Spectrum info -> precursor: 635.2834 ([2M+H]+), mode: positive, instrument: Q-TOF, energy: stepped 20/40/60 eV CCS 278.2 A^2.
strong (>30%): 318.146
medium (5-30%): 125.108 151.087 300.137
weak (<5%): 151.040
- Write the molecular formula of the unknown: C16H19N3O4
- Top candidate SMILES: c1(C(=O)O)ccc(NC(=O)c2c(C)nn(CC)c2C)cc1OC
